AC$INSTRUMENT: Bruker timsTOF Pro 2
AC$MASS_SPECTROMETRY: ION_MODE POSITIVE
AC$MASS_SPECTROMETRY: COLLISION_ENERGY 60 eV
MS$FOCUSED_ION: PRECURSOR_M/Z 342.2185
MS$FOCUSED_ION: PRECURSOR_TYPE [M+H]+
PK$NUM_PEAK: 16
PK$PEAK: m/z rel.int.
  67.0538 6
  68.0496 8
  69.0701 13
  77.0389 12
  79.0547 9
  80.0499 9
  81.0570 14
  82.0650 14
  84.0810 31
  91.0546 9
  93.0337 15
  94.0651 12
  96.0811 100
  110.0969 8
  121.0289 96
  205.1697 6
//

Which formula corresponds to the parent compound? C20H27N3O2
Key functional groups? lactam; tertiary amine; nitrile; benzene ring; piperidine
SMILES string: CC(C)(CCC#N)CN1CCC2(CC1)CNC(=O)c1ccccc1O2
